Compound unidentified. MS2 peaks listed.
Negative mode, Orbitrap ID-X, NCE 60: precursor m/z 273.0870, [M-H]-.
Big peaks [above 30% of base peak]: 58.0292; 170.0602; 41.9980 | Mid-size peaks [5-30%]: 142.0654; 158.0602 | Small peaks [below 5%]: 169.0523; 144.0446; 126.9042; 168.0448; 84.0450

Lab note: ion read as [M-H]-, so M = 273.0870 + 1.0073 = 274.0943 Da.
For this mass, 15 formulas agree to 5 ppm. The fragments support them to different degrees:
C8H15N6O3P -0.2 ppm, 99%
C9H15ClN6O2 -0.8 ppm, 91%
C14H14N2O4 -3.9 ppm, 99%
Coverage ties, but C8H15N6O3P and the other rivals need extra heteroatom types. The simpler C14H14N2O4 is right (-3.9 ppm; RDBE 9).
What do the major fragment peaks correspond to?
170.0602 C11H8NO-, loss of C3H5NO3
158.0602 C10H8NO-, loss of C4H5NO3
142.0654 C10H8N-, loss of C4H5NO4
58.0292 C2H4NO-, loss of C12H9NO3
41.9980 CNO-, loss of C13H13NO3; cyanate
The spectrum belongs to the C14H14N2O4 compound CC(=O)NC(Cc1cc(=O)[nH]c2ccccc12)C(=O)O.
